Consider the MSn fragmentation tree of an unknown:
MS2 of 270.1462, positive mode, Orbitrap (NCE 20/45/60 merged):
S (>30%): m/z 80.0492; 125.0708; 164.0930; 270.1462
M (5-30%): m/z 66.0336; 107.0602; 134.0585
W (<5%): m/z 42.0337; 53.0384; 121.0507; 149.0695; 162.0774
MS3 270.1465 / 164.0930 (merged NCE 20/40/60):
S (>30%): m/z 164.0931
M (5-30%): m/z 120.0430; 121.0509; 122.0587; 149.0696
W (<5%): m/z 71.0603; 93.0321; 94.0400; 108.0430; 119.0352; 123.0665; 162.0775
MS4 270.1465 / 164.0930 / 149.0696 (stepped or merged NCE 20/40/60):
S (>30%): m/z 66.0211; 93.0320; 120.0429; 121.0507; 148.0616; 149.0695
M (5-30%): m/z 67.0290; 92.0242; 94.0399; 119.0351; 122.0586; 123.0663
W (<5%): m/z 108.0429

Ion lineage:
C13H16N7+, minus C6H6N2 gives C7H10N5+, minus CH3 gives C6H7N5+
What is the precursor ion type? [M+H]+. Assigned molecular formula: C13H15N7. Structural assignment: Cc1cnc(Cn2cnc3c(N(C)C)ncnc32)cn1.
